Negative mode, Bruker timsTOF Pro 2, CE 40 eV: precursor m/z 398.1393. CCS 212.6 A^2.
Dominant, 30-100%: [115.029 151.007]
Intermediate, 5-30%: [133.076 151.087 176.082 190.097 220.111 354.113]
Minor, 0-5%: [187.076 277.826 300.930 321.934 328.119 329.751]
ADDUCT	[M-H]-
FORMULA	C20H22ClN5O2
SMILES	CC1Cc2c(C(=O)N3CCN(c4ccc(C#N)cc4Cl)CC3)n[nH]c2C(C)O1
